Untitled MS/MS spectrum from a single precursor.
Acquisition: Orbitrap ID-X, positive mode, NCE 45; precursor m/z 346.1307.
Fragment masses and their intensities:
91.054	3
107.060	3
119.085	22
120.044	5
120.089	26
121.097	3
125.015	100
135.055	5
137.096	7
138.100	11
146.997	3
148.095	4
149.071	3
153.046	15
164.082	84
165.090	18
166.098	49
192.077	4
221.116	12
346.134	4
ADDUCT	[M+H]+
FORMULA	C18H20ClN3O2
SMILES	CC(Cc1cccc(Cl)c1)C(=O)N1CCc2nn(C)c(=O)cc2C1
